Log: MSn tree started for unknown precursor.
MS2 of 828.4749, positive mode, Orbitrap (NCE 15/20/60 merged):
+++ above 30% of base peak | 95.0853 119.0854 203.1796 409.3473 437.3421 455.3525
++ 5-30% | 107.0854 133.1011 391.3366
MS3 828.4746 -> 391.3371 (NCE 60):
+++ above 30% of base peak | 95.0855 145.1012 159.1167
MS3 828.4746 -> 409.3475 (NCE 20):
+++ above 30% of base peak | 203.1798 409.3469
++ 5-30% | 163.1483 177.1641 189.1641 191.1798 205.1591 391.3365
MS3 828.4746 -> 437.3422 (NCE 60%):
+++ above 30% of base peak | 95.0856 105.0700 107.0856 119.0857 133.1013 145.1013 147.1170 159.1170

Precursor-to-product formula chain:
C42H70NO15+ -(C13H27NO15)-> C29H43+
C42H70NO15+ -(C13H25NO14)-> C29H45O+
C42H70NO15+ -(C12H25NO13)-> C30H45O2+
Q: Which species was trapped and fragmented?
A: [M+NH4]+
Q: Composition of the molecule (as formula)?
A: C42H66O15
Q: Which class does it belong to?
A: Terpene glycosides
Q: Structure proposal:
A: CC1(C)CCC2(C(=O)OC3OC(CO)C(O)C(O)C3O)CCC3(C)C(=CCC4C5(C)CC(O)C(OC6OC(C(=O)O)C(O)C(O)C6O)C(C)(C)C5CCC43C)C2C1
Q: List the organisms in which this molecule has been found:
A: Galium rivale
